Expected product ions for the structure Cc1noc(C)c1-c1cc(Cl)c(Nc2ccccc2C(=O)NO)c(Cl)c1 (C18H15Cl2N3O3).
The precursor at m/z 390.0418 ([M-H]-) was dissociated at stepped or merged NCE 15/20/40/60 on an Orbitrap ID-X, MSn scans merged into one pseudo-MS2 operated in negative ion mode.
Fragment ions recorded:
65.9983; 0.538
183.0559; 0.168 = C11H7N2O-
185.0352; 0.671
248.0821; 0.107
290.0922; 1.000 = C17H12N3O2-
318.0867; 0.702 = C18H12N3O3-
354.0630; 0.101 = C18H13ClN3O3-
390.0398; 0.962 = C18H14Cl2N3O3-
